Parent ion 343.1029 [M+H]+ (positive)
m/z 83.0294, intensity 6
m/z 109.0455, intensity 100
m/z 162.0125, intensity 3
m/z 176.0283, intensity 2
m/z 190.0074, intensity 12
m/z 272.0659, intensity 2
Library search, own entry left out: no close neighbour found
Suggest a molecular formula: C17H15FN4OS
Indicative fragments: 109.0455 = fluorobenzyl
Best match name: N-ethyl-N-[(3-fluorophenyl)methyl]-2-(pyrazin-2-yl)-1,3-thiazole-4-carboxamide
Which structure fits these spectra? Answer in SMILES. CCN(Cc1cccc(F)c1)C(=O)c1csc(-c2cnccn2)n1
Instrument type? Bruker timsTOF Pro 2
Energy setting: 40 eV
Collision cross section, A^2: 179.6
